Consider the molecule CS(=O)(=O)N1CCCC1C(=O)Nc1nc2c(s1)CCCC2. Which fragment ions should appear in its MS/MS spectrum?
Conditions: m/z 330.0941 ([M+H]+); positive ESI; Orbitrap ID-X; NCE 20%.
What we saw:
> 30 %: [330.0938]
5–30 %: [148.0426, 155.0636]
≤ 5 %: [70.0650, 252.1166]
